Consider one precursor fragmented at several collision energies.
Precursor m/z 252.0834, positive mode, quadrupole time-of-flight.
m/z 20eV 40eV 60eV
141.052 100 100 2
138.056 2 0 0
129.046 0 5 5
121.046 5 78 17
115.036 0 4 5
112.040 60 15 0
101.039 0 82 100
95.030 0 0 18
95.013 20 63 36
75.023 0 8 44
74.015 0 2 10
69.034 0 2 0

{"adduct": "[M+H]+", "fragments": "141.052 C8H7F2+, 112.040 C5H6NO2+, 95.013 C5H3O2+, 75.023 C6H3+, 74.015 C6H2+", "formula": "C13H11F2NO2", "name": "N-[1-(2,4-difluorophenyl)ethyl]furan-2-carboxamide", "smiles": "c1ccc(C(=O)NC(C)c2ccc(F)cc2F)o1"}
